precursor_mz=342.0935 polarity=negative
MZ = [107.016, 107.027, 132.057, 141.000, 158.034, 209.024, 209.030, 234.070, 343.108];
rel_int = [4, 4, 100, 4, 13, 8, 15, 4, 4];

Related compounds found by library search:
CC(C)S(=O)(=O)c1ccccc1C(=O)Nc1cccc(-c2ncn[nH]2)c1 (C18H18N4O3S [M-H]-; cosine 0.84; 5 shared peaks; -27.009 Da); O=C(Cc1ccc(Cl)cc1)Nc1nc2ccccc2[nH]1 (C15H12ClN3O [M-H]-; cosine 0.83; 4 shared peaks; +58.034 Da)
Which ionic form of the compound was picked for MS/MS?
[M-H]-
What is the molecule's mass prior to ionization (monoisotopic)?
343.0991
Formula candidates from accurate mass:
C16H22ClNO3S (-0.3 ppm), C9H22ClN7OS2 (-2.3 ppm), C17H17N3O3S (+5.0 ppm); 75 CHNOPSFCl formulas within 10 ppm
Molecular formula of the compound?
C17H17N3O3S
Give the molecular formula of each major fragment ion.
209.030 C10H9O3S-; 158.034 C8H4N3O-; 132.057 C7H6N3-
What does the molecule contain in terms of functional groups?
amide; sulfone; benzene ring; imidazole
Top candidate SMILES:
CCCS(=O)(=O)c1ccccc1C(=O)Nc1nc2ccccc2[nH]1
MS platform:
Bruker timsTOF Pro 2
Collision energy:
stepped 20/40/60 eV
CCS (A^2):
178.9
